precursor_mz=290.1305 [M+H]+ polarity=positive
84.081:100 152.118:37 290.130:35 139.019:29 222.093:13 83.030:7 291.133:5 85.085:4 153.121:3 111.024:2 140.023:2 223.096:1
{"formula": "C15H16FN3O2", "diagnostic_ions": "84.081 = tetrahydropyridinium (piperidine type)", "smiles": "O=C(c1c(O)cccc1F)N1CCCC(n2cccn2)C1", "instrument": "Bruker timsTOF Pro 2", "collision_energy": "stepped 20/40/60 eV"}
